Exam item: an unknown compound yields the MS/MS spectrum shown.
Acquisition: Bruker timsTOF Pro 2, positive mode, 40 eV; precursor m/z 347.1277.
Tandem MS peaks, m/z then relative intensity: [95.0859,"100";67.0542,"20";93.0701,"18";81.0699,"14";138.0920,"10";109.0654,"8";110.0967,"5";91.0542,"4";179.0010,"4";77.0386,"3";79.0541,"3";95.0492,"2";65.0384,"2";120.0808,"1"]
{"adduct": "[M+H]+", "fragments": "95.0859 C7H11+, 93.0701 C7H9+, 67.0542 C5H7+", "diagnostic_ions": "77.0386 = phenyl", "formula": "C17H19ClN4O2", "rdbe": "10", "smiles": "O=C(NCc1nc(-c2cccc(Cl)c2)no1)N1CCC2(CCC2)C1"}
